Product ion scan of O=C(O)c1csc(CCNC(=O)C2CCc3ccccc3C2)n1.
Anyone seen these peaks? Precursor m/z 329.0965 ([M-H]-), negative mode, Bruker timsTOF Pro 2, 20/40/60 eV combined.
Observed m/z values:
**> 30 %** 285.1070 [C16H17N2OS-]
**5–30 %** 127.0338 [C5H7N2S-]	174.0929 [C11H12NO-]	198.0928	329.0958 [C17H17N2O3S-]
**≤ 5 %** 244.0801
